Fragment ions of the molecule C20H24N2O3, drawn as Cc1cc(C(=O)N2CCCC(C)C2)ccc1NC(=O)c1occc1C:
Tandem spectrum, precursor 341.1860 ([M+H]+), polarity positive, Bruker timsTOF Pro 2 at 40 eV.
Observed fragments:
[moz:83.086 rel:14, moz:84.081 rel:8, moz:98.097 rel:10, moz:107.050 rel:4, moz:108.045 rel:4, moz:109.029 rel:63, moz:126.092 rel:16, moz:134.060 rel:2, moz:135.045 rel:100, moz:160.040 rel:2, moz:242.082 rel:75, moz:341.186 rel:7]
Ion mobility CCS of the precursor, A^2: 190.9
